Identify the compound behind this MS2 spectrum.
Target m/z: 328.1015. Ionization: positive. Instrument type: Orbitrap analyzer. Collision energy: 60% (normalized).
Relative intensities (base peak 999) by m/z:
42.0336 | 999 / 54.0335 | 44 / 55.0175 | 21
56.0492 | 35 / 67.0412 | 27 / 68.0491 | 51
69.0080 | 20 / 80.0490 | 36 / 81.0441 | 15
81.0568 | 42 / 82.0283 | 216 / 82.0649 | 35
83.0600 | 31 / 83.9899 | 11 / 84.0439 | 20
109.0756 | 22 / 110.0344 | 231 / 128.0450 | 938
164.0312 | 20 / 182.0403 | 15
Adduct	[M+H]+
Formula	C13H12F3N5O2
Name	4-{[1-(1-methyl-1H-1,2,3-triazole-4-carbonyl)azetidin-3-yl]oxy}-2-(trifluoromethyl)pyridine
Smiles	Cn1cc(C(=O)N2CC(Oc3ccnc(C(F)(F)F)c3)C2)nn1
